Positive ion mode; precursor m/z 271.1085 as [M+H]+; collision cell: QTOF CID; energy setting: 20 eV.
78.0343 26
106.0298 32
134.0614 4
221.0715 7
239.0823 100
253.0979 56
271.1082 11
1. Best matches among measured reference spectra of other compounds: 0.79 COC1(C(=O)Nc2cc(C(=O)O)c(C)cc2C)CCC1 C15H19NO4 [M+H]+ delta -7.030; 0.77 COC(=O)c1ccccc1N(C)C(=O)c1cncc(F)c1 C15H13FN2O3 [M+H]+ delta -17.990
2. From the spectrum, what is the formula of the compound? C15H14N2O3
3. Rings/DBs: 10
4. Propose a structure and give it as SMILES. N(C(=O)c1ccccn1)c1cc(C(=O)OC)ccc1C
